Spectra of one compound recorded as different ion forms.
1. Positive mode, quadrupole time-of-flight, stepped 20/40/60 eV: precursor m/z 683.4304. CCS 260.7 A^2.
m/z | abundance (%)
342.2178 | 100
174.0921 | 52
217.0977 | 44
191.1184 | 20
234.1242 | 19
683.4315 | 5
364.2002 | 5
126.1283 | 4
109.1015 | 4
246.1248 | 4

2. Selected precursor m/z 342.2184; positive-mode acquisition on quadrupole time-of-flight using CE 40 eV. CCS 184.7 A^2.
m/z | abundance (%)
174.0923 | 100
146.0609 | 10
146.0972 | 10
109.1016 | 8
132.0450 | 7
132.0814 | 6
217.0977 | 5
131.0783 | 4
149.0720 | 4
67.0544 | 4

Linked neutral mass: 341.2116 from 683.4304 as [2M+H]+; 341.2111 from 342.2184 as [M+H]+
1. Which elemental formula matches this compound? C20H27N3O2
2. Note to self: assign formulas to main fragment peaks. from the [2M+H]+ precursor, 342.2178 C20H28N3O2+, 234.1242 C12H16N3O2+, 217.0977 C12H13N2O2+, 191.1184 C11H15N2O+, 174.0921 C11H12NO+
3. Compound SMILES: O=C(NCCC1=CCCCC1)NCc1cccc(NC(=O)C2CC2)c1
